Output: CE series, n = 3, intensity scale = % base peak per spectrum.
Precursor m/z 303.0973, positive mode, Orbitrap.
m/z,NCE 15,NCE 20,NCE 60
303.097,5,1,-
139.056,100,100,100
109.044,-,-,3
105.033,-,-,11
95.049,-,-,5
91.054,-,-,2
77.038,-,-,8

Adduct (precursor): [M+H]+
What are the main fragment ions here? 139.056 C8H8FO+; 105.033 C7H5O+
What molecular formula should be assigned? C16H15FN2OS
Putative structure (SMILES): COc1ccc(CSc2nc3ccccc3n2C)cc1F
